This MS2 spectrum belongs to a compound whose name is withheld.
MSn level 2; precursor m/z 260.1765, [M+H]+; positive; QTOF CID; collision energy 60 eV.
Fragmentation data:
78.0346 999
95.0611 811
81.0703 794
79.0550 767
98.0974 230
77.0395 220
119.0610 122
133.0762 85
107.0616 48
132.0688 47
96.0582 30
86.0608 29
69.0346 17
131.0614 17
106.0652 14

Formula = C15H21N3O
Smiles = O=C(NC1CCC(Nc2ccccn2)CC1)C1CC1
